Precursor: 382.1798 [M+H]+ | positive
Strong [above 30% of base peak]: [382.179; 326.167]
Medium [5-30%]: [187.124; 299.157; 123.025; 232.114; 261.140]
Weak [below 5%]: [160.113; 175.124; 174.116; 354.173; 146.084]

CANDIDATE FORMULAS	C17H25FN5O2P (-1.2 ppm), C11H24F5N7S (-2.3 ppm), C19H20FN7O (+3.1 ppm), C14H28F4NO4P (+8.7 ppm), C17H26F3NO5 (-9.9 ppm); 73 CHNOPSFCl formulas within 10 ppm
FORMULA	C19H20FN7O
FRAGMENTS	261.140 C15H18FN2O+, 232.114 C14H15FNO+, 123.025 C7H4FO+
RDBE	13
GROUPS	amide, benzene ring, pyrrolidine, aryl fluoride
SMILES	O=C(NCC12CCCC1CN(c1ccc3nnnn3n1)C2)c1ccccc1F
INSTRUMENT	Bruker timsTOF Pro 2
COLLISION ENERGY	20 eV
CCS	185.2
